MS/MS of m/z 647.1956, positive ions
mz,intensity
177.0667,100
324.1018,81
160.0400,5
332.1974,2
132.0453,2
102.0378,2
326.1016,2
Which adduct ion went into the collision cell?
[2M+H]+
MolecularFormula:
C14H17N3O4S
Annotated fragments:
177.0667 C9H9N2O2+, 160.0400 C9H6NO2+
Structure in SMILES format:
NC(=O)NCc1ccc(C(=O)NC2(C(=O)O)CCSC2)cc1
What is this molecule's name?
3-{4-[(carbamoylamino)methyl]benzamido}thiolane-3-carboxylic acid
Instrument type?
Bruker timsTOF Pro 2
CE:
20/40/60 eV combined
CCS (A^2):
245.3
